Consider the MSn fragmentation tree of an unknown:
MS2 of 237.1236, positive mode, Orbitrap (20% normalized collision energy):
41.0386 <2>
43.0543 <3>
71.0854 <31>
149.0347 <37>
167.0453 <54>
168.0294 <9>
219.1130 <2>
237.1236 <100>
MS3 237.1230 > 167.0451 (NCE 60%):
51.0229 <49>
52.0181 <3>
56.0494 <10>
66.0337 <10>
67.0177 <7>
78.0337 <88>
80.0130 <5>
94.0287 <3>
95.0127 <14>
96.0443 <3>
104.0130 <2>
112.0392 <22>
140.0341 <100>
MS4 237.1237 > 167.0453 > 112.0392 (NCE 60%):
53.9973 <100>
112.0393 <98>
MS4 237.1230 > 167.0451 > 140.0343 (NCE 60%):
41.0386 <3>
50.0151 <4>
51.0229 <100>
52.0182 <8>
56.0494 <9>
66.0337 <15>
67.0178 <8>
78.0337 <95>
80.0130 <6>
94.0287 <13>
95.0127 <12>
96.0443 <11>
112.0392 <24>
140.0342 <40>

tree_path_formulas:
C12H17N2O3+ -(C5H10)-> C7H7N2O3+ -(C2HNO)-> C5H6NO2+
C12H17N2O3+ -(C5H10)-> C7H7N2O3+ -(CHN)-> C6H6NO3+
Name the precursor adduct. [M+H]+
Formula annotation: C12H16N2O3
Which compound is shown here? 6-[(2,2-dimethylpropyl)carbamoyl]pyridine-3-carboxylic acid
Elucidated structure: CC(C)(C)CNC(=O)c1ccc(C(=O)O)cn1
